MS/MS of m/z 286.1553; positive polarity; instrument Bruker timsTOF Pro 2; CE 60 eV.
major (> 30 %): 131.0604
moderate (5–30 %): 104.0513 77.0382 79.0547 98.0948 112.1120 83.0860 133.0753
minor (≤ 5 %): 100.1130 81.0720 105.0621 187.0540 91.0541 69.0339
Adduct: [M+H]+
Candidate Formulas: C16H19N3O2 (+1.0 ppm), C15H24ClNO2 (-5.4 ppm), C9H24FN5S2 (+8.1 ppm); 22 CHNOPSFCl formulas within 10 ppm
Formula: C16H19N3O2
Groups: amide; benzene ring
Smiles: O=C(Cn1c(=O)cnc2ccccc21)N1CCCCCC1
